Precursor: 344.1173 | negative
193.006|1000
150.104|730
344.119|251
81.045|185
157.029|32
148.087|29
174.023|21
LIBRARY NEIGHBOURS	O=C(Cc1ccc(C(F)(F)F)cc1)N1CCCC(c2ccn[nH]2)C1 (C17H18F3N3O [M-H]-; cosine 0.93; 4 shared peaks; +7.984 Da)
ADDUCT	[M-H]-
NEUTRAL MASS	345.1244
FORMULA	C18H20ClN3O2
PRECURSOR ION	C18H19ClN3O2-
SMILES	O=C(Cc1cc(Cl)cc2c1OCC2)N1CCCC(c2ccn[nH]2)C1
INSTRUMENT	Orbitrap ID-X
COLLISION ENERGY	stepped or merged NCE 20/30/60
